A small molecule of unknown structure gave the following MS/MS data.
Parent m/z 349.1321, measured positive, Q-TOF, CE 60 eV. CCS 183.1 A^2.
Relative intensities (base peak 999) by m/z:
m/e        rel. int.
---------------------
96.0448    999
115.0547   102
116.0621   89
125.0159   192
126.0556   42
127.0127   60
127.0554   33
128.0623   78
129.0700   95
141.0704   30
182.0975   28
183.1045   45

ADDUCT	[M+H]+
FORMULA	C18H21ClN2O3
SMILES	Cc1cc(COCC(=O)N2CCCCC2c2cccc(Cl)c2)no1
